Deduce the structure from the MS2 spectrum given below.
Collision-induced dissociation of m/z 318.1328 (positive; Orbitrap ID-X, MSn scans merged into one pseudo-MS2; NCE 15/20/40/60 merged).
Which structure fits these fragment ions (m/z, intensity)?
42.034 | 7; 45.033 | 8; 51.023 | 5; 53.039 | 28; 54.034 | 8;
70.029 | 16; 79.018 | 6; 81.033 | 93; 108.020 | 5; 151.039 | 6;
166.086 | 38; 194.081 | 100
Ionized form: [M+H]+. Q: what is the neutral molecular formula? C17H19NO5. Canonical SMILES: COc1ccccc1OCc1ccc(C(=O)N2CCOCC2)o1.
